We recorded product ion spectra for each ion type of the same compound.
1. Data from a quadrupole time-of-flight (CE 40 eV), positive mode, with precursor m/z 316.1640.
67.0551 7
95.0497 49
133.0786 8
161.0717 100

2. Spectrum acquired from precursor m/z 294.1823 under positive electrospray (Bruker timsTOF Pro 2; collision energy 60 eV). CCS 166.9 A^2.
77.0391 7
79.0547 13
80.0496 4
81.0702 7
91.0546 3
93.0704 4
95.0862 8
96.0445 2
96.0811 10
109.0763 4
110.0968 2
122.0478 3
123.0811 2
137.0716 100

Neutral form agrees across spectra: 293.1748 from 316.1640 as [M+Na]+, 293.1750 from 294.1823 as [M+H]+.
Q: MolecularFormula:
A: C15H23N3O3
Q: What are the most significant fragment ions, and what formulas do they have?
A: from the [M+Na]+ precursor, 161.0717 C9H9N2O+, 95.0497 C6H7O+, 67.0551 C5H7+
Q: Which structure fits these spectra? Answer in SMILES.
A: Cc1nn(C)c(C)c1C(=O)N1CCCC(CCC(=O)O)C1
